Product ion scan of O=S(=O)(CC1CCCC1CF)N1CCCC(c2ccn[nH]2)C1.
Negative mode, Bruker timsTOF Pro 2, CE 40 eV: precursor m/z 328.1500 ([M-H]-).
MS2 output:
w (≤ 5 %): [151.090]
m (5–30 %): [149.100]
s (> 30 %): [81.044; 150.103]
